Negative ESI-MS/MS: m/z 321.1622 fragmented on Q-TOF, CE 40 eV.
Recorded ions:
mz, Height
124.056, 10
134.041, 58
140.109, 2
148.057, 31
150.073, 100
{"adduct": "[M-H]-", "neutral_mass": "322.1693", "formula": "C17H23FN2O3", "fragments": "150.073 C9H9FN-, 148.057 C9H7FN-, 134.041 C8H5FN-", "name": "2-{[1-(4-fluoro-2-methylphenyl)-2-oxopiperidin-3-yl](propyl)amino}acetic acid", "smiles": "CCCN(CC(=O)O)C1CCCN(c2ccc(F)cc2C)C1=O"}
